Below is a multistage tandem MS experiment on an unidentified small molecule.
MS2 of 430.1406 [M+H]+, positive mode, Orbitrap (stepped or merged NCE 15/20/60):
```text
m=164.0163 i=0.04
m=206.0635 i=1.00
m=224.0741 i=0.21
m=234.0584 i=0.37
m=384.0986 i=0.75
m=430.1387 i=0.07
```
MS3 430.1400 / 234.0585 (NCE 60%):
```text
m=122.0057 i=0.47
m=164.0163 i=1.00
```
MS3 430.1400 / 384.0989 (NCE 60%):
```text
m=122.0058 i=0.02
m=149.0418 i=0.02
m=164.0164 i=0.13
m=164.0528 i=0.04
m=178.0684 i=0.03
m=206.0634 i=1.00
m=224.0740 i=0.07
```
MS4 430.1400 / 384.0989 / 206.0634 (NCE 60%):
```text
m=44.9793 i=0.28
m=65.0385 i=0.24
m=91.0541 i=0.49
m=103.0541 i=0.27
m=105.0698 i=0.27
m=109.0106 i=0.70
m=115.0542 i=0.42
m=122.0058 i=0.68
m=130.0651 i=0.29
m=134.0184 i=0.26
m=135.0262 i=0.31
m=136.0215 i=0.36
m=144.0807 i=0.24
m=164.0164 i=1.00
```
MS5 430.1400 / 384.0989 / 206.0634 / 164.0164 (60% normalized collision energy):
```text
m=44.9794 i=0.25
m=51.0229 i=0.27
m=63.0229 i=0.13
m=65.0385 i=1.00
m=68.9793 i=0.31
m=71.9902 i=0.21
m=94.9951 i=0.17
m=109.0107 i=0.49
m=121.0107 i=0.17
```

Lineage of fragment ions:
C19H23F3N3O3S+, minus C7H11F3N2O gives C12H12NO2S+
C19H23F3N3O3S+, minus C2H6O gives C17H17F3N3O2S+, minus C6H5F3N2O gives C11H12NOS+, minus C3H6 gives C8H6NOS+
Question: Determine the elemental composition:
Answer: C19H22F3N3O3S
Question: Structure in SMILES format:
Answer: c12sc(NC(=O)Cn3nc(C(F)(F)F)cc3C)c(C(=O)OCC)c1CCC(C)C2
